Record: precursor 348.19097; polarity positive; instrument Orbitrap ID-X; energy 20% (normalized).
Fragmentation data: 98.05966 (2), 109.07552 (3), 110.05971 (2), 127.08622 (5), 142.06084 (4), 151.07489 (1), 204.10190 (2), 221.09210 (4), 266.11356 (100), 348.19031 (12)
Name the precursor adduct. [M+H]+
From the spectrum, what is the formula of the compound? C18H25N3O4
SMILES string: NC(=O)C1(O)CCN(C(=O)c2ccnc(OC3CCCCC3)c2)CC1
